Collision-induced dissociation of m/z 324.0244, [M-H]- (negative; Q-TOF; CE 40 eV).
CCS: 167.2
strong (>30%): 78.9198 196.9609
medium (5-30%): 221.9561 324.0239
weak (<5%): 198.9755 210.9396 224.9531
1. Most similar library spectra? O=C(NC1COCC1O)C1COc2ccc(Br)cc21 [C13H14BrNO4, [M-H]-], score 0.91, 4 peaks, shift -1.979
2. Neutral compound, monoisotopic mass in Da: 325.0314
3. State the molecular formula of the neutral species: C14H16BrNO3
4. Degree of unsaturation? 7
5. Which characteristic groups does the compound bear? amide, alcohol, benzene ring, aryl bromide
6. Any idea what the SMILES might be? O=C(NC1CCCC1O)C1COc2ccc(Br)cc21
